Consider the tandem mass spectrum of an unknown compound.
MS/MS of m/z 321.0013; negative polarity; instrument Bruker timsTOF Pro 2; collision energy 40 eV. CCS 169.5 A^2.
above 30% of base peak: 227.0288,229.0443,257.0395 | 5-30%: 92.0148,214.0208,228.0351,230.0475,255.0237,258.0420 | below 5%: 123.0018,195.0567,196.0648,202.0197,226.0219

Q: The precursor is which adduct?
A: [M-H]-
Q: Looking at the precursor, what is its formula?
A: C13H9N2O4S2-
Q: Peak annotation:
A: 257.0395 C13H9N2O2S-, 229.0443 C12H9N2OS-, 227.0288 C12H7N2OS-
Q: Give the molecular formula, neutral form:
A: C13H10N2O4S2
Q: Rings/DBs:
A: 10
Q: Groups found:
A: sulfone; furan; thiophene; pyrimidine
Q: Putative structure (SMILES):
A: O=c1[nH]c(-c2ccco2)nc2sc3c(c12)CCS(=O)(=O)C3
